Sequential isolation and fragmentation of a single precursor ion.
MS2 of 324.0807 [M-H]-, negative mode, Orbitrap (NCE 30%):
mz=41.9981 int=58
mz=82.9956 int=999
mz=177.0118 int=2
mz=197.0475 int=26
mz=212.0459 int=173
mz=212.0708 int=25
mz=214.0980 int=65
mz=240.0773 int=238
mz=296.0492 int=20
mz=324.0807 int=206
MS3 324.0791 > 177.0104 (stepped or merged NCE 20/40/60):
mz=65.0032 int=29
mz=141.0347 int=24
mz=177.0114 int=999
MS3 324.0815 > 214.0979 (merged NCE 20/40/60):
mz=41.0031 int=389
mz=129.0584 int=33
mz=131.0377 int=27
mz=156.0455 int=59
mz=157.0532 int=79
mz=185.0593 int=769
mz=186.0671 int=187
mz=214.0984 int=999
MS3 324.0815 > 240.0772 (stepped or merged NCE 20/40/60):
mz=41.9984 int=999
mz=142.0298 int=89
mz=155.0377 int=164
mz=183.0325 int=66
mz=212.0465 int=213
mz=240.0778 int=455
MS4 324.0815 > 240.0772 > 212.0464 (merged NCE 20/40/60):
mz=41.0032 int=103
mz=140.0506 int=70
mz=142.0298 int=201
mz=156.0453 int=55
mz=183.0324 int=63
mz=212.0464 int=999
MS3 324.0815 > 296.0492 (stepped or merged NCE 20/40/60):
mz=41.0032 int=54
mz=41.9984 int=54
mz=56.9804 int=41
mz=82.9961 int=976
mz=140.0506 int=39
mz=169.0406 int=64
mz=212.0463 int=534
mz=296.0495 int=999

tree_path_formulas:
C17H14N3O2S- -(C5H2OS)-> C12H12N3O-
C17H14N3O2S- -(C4H4S)-> C13H10N3O2- -(C2H4)-> C11H6N3O2-
C17H14N3O2S- -(C2H4)-> C15H10N3O2S-
MolecularFormula: C17H15N3O2S. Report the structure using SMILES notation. CCOc1ccc(-c2cccc(NC(=O)c3cccs3)c2)nn1.
